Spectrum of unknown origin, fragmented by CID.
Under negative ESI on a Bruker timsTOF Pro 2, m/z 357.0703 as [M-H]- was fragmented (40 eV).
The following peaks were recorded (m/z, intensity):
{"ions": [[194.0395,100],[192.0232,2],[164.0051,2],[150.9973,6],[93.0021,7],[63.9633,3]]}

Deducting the [M-H]- adduct from the precursor gives 357.0703 + 1.0073 = 358.0776 Da.
136 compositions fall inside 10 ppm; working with C13H18N4O4S2 (+1.8 ppm; RDBE 7).
Major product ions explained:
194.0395 C8H8N3OS-, loss of C5H9NO3S
150.9973 C6H3N2OS-, loss of C7H14N2O3S
93.0021 C2H5O2S-, loss of C11H12N4O2S
63.9633 O2S-, loss of C13H17N4O2S
Putative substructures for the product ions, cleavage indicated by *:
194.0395 *N(C)Cc1nc2ccsc2c(=O)[nH]1
150.9973 *c1nc2ccsc2c(=O)[nH]1
93.0021 *S(=O)(=O)CC
Formula C13H18N4O4S2 - structure N(C)(CC(=O)N(C)Cc1nc2ccsc2c(=O)[nH]1)S(=O)(=O)CC.
